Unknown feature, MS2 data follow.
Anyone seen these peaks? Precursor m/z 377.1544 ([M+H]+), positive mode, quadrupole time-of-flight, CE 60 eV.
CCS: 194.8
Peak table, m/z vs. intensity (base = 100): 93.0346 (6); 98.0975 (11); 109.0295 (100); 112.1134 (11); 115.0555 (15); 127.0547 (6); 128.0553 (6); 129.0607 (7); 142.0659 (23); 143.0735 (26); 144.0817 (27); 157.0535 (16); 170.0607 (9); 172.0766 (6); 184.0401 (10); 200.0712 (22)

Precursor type [M+H]+; M(neutral) = 377.1544 - 1.0073 = 376.1471 Da.
Taking C19H24N2O4S from the 111 candidates at 10 ppm (+3.8 ppm error, RDBE 9).
How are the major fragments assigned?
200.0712 C12H10NO2+, loss of C7H15NO2S
184.0401 C11H6NO2+, loss of C8H19NO2S
170.0607 C11H8NO+, loss of C8H17NO3S
144.0817 C10H10N+, loss of C9H15NO4S
143.0735 C10H9N+, loss of C9H16NO4S
142.0659 C10H8N+, loss of C9H17NO4S
112.1134 C7H14N+, loss of C12H11NO4S
109.0295 C6H5O2+, loss of C13H20N2O2S
98.0975 C6H12N+, loss of C13H13NO4S
Which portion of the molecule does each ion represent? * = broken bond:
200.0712 *c1ccc(NC(=O)c2occc2C)cc1
184.0401 *c1ccc(NC(=O)c2occc2*)cc1
112.1134 *N1CC(C)CC(C)C1
109.0295 *C(=O)c1occc1C
Structure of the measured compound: N-{4-[(3,5-dimethylpiperidin-1-yl)sulfonyl]phenyl}-3-methylfuran-2-carboxamide, C19H24N2O4S, Cc1ccoc1C(=O)Nc1ccc(S(=O)(=O)N2CC(C)CC(C)C2)cc1.
